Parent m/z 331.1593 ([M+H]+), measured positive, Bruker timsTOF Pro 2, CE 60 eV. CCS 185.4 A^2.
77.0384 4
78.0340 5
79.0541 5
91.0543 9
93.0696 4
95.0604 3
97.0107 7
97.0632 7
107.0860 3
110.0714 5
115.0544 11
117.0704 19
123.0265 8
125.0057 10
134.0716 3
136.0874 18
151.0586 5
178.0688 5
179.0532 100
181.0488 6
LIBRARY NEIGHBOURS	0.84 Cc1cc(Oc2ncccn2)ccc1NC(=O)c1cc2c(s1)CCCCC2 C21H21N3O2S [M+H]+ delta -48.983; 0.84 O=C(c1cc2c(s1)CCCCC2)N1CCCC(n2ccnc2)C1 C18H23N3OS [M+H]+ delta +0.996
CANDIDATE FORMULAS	C17H22N4OS (+1.8 ppm), C12H17F3N8 (-2.4 ppm), C13H24F2O7 (+9.1 ppm); 46 CHNOPSFCl formulas within 10 ppm
FORMULA	C17H22N4OS
FRAGMENTS	179.0532 C10H11OS+; 136.0874 C7H10N3+; 125.0057 C6H5OS+; 123.0265 C7H7S+; 97.0107 C5H5S+
RDBE	9
SMILES	C1CC(NC(=O)c2cc3c(s2)CCCCC3)Cn2c(C)nnc21
